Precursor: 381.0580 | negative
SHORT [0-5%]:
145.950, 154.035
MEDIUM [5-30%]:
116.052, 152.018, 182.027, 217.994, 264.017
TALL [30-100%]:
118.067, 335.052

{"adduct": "[M+HCOO]-", "neutral_mass": "336.0602", "formula": "C15H16N2O3S2", "precursor_ion": "C16H17N2O5S2-", "neutral_losses": "CH2O2 (formic acid from the adduct) to 335.052", "smiles": "CC(=O)NCc1ccc(S(=O)(=O)N2CCc3ccccc32)s1", "instrument": "Bruker timsTOF Pro 2", "collision_energy": "20/40/60 eV combined", "ccs": "177.6"}
